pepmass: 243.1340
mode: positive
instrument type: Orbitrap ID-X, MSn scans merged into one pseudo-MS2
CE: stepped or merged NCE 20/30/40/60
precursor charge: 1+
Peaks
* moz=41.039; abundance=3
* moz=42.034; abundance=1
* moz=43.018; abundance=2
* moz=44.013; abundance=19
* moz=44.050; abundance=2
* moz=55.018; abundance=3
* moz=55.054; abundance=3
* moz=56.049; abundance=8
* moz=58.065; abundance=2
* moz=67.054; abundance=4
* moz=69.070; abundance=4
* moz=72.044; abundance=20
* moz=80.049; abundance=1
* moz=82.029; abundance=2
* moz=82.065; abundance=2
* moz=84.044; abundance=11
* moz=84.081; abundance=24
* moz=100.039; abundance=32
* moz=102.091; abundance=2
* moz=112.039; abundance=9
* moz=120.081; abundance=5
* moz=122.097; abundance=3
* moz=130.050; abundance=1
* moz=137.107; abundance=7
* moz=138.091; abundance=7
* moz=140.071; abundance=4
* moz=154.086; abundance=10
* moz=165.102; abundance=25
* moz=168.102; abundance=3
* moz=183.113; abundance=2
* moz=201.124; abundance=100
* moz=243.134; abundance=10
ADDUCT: [M+H]+
CANDIDATE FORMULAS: C11H18N2O4 (+0.3 ppm), C9H20F2N2OS (+1.2 ppm), C6H19ClN6O2 (+3.8 ppm), C8H19FN2O5 (-4.4 ppm)
FORMULA: C11H18N2O4
FRAGMENTS: 201.124 C9H17N2O3+, 165.102 C9H13N2O+, 100.039 C4H6NO2+
NEUTRAL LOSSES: C2H2O (ketene) to 201.124
GROUPS: amide; imide
NAME: UNII-73HDP58ZFK
SMILES: CC(=O)N(O)CCCCCN1C(=O)CCC1=O
